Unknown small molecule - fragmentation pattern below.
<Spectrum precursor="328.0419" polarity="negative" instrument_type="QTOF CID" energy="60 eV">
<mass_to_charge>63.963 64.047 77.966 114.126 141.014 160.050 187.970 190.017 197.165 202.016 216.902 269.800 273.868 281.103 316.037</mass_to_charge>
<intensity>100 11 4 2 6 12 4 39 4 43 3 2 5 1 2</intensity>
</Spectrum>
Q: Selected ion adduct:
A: [M-H]-
Q: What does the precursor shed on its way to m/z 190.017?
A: C8H7Cl
Q: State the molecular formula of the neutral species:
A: C14H16ClNO4S
Q: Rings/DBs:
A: 7
Q: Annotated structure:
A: Cc1ccc(S(=O)(=O)N2CCCC3CC32C(=O)O)c(Cl)c1
